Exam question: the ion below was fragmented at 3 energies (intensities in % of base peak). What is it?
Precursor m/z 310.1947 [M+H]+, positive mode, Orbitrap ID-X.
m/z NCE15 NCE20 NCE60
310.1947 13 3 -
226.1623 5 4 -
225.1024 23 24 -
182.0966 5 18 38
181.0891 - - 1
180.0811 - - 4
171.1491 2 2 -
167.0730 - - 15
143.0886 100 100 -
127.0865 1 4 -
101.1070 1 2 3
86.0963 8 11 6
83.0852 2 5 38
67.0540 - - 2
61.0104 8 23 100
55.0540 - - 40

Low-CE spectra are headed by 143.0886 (C8H15S+); high-CE spectra are headed by 61.0104 (C2H5S+).
1. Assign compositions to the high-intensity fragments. 143.0886 C8H15S+; 86.0963 C5H12N+; 83.0852 C6H11+; 61.0104 C2H5S+; 55.0540 C4H7+
2. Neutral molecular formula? C16H27N3OS
3. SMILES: Cc1nc(C2(NCCSC3CCCCC3)CCCC2)no1
